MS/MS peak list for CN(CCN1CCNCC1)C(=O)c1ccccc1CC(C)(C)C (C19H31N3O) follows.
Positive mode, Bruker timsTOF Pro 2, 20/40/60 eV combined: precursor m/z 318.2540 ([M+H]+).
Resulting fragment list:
#m/z (Th), Relative, assignment
318.2544, 0.321, C19H32N3O+
232.1709, 1.000, C15H22NO+
175.1022, 0.090, 
174.0919, 0.274, C11H12NO+
160.0765, 0.123, C10H10NO+
157.1021, 0.038, C12H13+
142.0784, 0.054, C11H10+
119.0498, 0.039, C8H7O+
